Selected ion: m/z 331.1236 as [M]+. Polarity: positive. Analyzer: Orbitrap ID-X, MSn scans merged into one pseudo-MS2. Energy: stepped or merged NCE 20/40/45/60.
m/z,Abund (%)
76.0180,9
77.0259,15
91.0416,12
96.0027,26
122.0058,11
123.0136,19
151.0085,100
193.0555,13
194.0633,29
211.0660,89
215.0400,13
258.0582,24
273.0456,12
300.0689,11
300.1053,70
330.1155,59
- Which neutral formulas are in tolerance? C18H21NO3S (-0.2 ppm), C10H23ClFN5O2S (-1.1 ppm), C11H21N7OS2 (-2.3 ppm), C12H24Cl2FN3O2 (+3.6 ppm), C13H21F4NO2S (+3.7 ppm); 27 CHNOPSFCl formulas within 5 ppm
- What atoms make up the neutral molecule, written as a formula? C18H21NO3S
- Which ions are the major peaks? 330.1155 C18H20NO3S+, 300.1053 C17H18NO2S+, 194.0633 C10H12NOS+, 151.0085 C7H5NOS+, 96.0027 C5H4S+
- What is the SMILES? COc1cccc(C(=O)c2c(N)sc3c2CCC(C)C3)c1OC
